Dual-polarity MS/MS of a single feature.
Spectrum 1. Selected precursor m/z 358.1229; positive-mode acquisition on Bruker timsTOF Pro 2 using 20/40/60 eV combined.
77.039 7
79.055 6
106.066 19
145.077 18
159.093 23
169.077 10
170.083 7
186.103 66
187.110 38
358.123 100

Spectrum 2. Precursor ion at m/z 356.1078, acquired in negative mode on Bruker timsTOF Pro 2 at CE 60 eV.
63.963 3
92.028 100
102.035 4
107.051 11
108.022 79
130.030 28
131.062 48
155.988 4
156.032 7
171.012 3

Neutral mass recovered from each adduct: 357.1156 from 358.1229 as [M+H]+; 357.1151 from 356.1078 as [M-H]-.
{"formula": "C18H19N3O3S", "fragments": "from the [M+H]+ precursor, 186.103 C11H12N3+, 169.077 C11H9N2+, 159.093 C10H11N2+, 79.055 C6H7+, 77.039 C6H5+", "name": "4-methoxy-N-[3-methyl-1-(4-methylphenyl)-1H-pyrazol-5-yl]benzene-1-sulfonamide", "smiles": "COc1ccc(S(=O)(=O)Nc2cc(C)nn2-c2ccc(C)cc2)cc1"}
